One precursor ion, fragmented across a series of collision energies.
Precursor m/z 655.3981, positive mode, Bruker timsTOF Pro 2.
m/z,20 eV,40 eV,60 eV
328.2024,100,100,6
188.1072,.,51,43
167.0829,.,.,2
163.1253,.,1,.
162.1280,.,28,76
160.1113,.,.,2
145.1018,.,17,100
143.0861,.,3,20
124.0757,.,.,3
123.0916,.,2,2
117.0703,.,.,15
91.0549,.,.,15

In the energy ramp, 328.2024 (C19H26N3O2+) starts as the base peak and 145.1018 (C11H13+) ends as it.
Precursor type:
[2M+H]+
Main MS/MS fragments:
328.2024 C19H26N3O2+; 188.1072 C12H14NO+; 162.1280 C11H16N+; 145.1018 C11H13+; 143.0861 C11H11+; 117.0703 C9H9+; 91.0549 C7H7+
Proposed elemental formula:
C19H25N3O2
SMILES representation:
Cc1noc(C)c1CCNC(=O)N1CCC(Cc2ccccc2)C1
